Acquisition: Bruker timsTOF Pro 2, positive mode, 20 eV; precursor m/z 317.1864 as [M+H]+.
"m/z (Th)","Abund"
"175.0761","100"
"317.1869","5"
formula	C18H24N2O3
smiles	COc1ccc(C(=O)NC2CCC(=O)NC2(C)C)cc1C1CC1
